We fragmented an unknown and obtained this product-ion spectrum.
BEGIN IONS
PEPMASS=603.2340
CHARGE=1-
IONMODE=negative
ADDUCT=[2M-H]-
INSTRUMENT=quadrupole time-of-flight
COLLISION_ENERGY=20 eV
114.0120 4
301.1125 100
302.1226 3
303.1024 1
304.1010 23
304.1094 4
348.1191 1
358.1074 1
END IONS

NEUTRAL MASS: 302.1201
PRECURSOR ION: C30H35N8O2S2-
FORMULA: C15H18N4OS
SMILES: Cc1nnc(NC(=O)NC(Cc2ccccc2)C2CC2)s1
